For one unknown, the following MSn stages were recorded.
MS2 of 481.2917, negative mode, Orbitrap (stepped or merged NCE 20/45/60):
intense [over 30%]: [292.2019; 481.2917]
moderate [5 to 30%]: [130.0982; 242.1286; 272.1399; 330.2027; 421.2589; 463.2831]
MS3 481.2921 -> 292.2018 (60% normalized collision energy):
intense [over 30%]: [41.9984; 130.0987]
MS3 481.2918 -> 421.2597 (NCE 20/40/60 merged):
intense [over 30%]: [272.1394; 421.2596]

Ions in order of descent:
C26H37N6O3- -(C10H11N3O)-> C16H26N3O2-
C26H37N6O3- -(CH4N2O)-> C25H33N4O2-
Adduct: [M-H]-
Formula: C26H38N6O3
Smiles: NC(=O)C(Cc1ccccc1)NC(=O)C(CCCN=C(N)N)NC(=O)C12CC3CC(CC(C3)C1)C2
